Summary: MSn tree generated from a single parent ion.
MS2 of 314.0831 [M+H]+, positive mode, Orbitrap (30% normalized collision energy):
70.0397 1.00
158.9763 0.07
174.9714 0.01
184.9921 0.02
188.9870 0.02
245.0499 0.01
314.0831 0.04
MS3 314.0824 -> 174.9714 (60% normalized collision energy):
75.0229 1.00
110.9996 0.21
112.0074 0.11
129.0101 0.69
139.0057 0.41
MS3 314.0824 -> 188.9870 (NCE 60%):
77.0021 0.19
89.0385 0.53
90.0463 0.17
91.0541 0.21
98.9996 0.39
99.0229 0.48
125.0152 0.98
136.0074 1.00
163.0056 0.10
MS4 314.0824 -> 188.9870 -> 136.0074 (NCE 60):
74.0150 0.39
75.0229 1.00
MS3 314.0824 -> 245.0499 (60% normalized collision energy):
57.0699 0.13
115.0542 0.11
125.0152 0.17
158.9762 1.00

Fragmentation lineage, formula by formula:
C14H18Cl2N3O+ -(C7H13N3)-> C7H5Cl2O+
C14H18Cl2N3O+ -(C6H11N3)-> C8H7Cl2O+
C14H18Cl2N3O+ -(C2H3N3)-> C12H15Cl2O+
What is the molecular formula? C14H17Cl2N3O. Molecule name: Hexaconazole. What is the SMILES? CCCCC(O)(Cn1cncn1)c1ccc(Cl)cc1Cl.
